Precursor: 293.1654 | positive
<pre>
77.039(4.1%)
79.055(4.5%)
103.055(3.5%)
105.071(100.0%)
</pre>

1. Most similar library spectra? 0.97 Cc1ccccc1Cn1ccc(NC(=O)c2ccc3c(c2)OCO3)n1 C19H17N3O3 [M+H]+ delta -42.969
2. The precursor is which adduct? [M+H]+
3. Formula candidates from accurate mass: C19H20N2O (+1.9 ppm), C9H21FN8S (-4.3 ppm), C13H22F2N2O3 (-5.9 ppm); 16 CHNOPSFCl formulas within 10 ppm
4. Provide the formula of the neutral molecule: C19H20N2O
5. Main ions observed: 105.071 C8H9+; 79.055 C6H7+; 77.039 C6H5+
6. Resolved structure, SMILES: Cc1ccccc1CN(C)C(=O)NCC#Cc1ccccc1
7. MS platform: Bruker timsTOF Pro 2
8. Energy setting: 40 eV
9. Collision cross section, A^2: 171.0
